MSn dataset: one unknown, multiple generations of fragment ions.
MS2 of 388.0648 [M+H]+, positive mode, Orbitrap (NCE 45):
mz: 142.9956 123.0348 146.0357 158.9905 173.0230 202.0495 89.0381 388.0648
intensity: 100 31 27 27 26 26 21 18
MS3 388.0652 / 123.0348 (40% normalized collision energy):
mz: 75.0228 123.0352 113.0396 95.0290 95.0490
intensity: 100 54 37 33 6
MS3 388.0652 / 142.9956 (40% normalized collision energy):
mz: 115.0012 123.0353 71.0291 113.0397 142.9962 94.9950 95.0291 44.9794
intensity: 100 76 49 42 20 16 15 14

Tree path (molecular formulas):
C19H15FNO5S+, minus C13H11NO4 gives C6H4FOS+
Formula: C19H14FNO5S
Smiles: O=C(c1cc(=O)c2ccccc2o1)N1CC(S(=O)(=O)c2ccc(F)cc2)C1
